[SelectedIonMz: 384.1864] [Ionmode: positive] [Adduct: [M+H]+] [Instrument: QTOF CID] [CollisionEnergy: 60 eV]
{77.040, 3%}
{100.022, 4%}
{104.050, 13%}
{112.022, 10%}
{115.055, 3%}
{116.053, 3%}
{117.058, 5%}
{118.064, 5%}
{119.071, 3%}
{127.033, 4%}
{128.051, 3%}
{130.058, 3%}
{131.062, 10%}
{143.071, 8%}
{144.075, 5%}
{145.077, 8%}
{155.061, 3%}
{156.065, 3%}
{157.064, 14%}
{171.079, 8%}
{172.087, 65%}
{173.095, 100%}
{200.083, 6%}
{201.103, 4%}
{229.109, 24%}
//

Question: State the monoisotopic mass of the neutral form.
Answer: 383.1780
Question: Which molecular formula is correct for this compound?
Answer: C20H25N5OS
Question: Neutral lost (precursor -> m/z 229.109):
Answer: C8H13NS
Question: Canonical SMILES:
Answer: c1(C)csc(CNC(=O)c2cc(C3CC3)nc3c2c(C)nn3C(C)(C)C)n1
